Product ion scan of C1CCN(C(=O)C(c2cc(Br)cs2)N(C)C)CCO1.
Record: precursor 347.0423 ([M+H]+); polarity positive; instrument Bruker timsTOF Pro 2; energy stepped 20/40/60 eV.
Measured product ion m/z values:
{"msms": {"70.0650": 29, "72.0443": 65, "96.0032": 77, "100.0760": 1000, "110.0186": 28, "174.9215": 426, "217.9635": 117, "273.9895": 139, "301.9851": 502, "347.0430": 149}}
